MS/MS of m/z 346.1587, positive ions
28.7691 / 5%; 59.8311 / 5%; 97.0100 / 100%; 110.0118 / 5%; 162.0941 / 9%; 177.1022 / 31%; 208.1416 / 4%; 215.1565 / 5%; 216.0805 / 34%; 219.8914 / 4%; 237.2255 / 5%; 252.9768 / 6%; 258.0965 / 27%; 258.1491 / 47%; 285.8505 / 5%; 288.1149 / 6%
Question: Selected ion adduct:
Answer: [M+H]+
Question: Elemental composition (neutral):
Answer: C18H23N3O2S
Question: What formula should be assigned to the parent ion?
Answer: C18H24N3O2S+
Question: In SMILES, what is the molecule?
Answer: CCN(Cc1cccs1)C(=O)NC(C)c1cccc(NC(C)=O)c1
Question: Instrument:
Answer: Bruker timsTOF Pro 2
Question: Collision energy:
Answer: 20 eV
Question: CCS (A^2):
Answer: 190.9
